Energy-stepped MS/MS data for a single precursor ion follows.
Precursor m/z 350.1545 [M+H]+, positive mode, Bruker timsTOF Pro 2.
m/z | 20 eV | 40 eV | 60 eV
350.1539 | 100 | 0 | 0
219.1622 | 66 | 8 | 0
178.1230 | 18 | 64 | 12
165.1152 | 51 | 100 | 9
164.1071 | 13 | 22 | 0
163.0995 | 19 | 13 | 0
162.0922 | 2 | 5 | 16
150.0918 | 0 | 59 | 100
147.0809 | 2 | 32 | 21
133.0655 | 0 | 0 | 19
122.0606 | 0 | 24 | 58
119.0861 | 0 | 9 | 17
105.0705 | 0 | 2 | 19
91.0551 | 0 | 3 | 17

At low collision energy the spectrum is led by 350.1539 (C17H24N3O3S+); at high energy, 150.0918 (C9H12NO+) takes over.
{"fragments": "165.1152 C10H15NO+; 164.1071 C10H14NO+; 163.0995 C10H13NO+; 162.0922 C10H12NO+; 150.0918 C9H12NO+; 147.0809 C10H11O+; 133.0655 C9H9O+; 119.0861 C9H11+", "formula": "C17H23N3O3S", "smiles": "CC(C)(C)c1cccc(NS(=O)(=O)c2cnn(C3CCC3)c2)c1O"}
